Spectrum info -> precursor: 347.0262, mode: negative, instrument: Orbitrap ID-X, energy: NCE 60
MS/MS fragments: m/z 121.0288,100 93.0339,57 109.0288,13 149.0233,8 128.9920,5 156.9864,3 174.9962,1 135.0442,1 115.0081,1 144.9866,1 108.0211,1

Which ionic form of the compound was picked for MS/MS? [M+Cl]-. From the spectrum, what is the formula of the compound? C16H12N2O3S. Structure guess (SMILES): O=C(Nc1ccc2ncsc2c1)C1COc2ccccc2O1.
